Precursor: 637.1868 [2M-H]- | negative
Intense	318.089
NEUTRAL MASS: 319.0968
FORMULA: C15H14FN3O4
INSTRUMENT: Bruker timsTOF Pro 2
COLLISION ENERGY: 20 eV
CCS: 236.1
